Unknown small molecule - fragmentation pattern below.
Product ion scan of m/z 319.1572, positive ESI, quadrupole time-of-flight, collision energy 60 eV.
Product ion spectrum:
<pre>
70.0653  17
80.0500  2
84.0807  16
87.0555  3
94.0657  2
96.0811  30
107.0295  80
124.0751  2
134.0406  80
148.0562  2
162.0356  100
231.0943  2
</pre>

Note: [M+H]+ assumed; M = 319.1572 - 1.0073 = 318.1499 Da.
Accurate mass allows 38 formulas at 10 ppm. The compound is C16H19FN4O2 (+2.3 ppm, 9 rings plus double bonds).
The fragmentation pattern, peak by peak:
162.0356 C9H5FNO+, loss of C7H15N3O
134.0406 C8H5FN+, loss of C8H15N3O2
96.0811 C6H10N+, loss of C10H10FN3O2
84.0807 C5H10N+, loss of C11H10FN3O2; tetrahydropyridinium (piperidine type)
70.0653 C4H8N+, loss of C12H12FN3O2
Q: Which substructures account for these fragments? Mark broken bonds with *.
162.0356 *C(=O)c1cc2c(F)cccc2[nH]1
134.0406 *c1cc2c(F)cccc2[nH]1
96.0811 *CN1CCC(*)CC1
84.0807 *C1CCN(*)CC1
What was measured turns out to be [nH]1c(C(=O)NC2CCN(CC(N)=O)CC2)cc2c(F)cccc12, i.e. C16H19FN4O2.
